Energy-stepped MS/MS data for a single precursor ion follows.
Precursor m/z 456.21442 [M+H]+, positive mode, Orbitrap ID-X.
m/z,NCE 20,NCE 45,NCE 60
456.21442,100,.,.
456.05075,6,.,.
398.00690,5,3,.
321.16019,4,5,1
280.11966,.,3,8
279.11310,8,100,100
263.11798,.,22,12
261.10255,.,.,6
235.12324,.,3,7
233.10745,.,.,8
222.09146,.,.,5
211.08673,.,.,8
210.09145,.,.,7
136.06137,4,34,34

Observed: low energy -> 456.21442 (C25H26N7O2+) base peak; high energy -> 279.11310 (C17H15N2O2+) base peak.
{"fragments": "279.11310 C17H15N2O2+, 263.11798 C17H15N2O+, 136.06137 C5H6N5+", "formula": "C25H25N7O2", "smiles": "CC(Nc1ncnc(N)c1C#N)c1cc2cccc(-c3ccc(=O)n(C)c3)c2c(=O)n1C(C)C"}
